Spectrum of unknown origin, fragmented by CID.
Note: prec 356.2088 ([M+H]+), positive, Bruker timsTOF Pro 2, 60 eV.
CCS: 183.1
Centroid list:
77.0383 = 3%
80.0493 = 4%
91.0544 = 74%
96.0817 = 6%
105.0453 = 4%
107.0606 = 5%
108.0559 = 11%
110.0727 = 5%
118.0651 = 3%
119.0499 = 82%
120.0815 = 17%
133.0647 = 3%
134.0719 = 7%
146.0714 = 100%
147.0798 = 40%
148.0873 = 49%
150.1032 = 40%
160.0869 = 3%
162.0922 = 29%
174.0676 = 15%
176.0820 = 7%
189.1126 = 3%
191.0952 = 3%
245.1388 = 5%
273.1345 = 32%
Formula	C19H25N5O2
Smiles	CN(C)Cc1ccccc1C(=O)NC1CCCN(c2ccn(C)n2)C1=O
